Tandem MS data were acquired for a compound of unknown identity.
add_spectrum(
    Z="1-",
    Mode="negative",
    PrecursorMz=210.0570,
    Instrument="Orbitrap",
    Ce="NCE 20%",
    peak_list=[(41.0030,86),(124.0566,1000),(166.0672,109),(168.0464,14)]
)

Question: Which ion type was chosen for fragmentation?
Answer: [M-H]-
Question: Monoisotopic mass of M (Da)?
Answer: 211.0645
Question: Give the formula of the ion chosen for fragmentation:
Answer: C10H9FNO3-
Question: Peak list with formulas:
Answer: 166.0672 C9H9FNO-, 124.0566 C7H7FN-, 41.0030 C2HO-
Question: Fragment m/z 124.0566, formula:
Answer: C7H7FN-
Question: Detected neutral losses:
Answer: CO2 (carbon dioxide) to 166.0672
Question: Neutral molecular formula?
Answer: C10H10FNO3
Question: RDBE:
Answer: 6
Question: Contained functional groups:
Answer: carboxylic acid; amide; benzene ring; aryl fluoride
Question: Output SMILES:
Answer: CC(=O)N(C)c1c(F)cccc1C(=O)O
Question: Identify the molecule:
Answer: 3-fluoro-2-(N-methylacetamido)benzoic acid
